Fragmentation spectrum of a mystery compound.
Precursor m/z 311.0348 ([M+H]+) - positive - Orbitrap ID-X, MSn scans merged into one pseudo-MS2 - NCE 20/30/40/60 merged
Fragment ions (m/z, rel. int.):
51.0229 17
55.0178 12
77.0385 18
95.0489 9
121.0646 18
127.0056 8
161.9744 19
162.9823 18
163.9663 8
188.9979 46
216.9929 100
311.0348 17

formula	C14H12Cl2N2O2
name	N-(3,5-dichloro-2-pyridinyl)-2-phenoxypropanamide
smiles	CC(Oc1ccccc1)C(=O)Nc1ncc(Cl)cc1Cl
